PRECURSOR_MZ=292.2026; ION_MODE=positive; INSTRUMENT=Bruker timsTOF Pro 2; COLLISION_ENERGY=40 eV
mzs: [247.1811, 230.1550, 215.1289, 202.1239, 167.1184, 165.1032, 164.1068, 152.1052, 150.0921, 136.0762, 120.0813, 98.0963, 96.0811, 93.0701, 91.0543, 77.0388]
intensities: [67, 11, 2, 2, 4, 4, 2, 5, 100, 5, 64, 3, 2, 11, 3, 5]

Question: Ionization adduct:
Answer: [M+H]+
Question: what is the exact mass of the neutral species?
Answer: 291.1947
Question: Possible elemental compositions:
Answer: C9H25N9S (-0.1 ppm), C16H25N3O2 (+2.2 ppm), C11H26ClN7 (+5.2 ppm), C9H22FN9O (+7.5 ppm); 8 CHNOPSFCl formulas within 10 ppm
Question: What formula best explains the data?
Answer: C16H25N3O2
Question: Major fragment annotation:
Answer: 247.1811 C15H23N2O+, 230.1550 C15H20NO+, 167.1184 C9H15N2O+, 150.0921 C9H12NO+, 136.0762 C8H10NO+, 120.0813 C8H10N+, 93.0701 C7H9+, 77.0388 C6H5+
Question: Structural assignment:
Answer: N(Cc1ncc(C)c(OC)c1C)C1(C(N)=O)CCCCC1
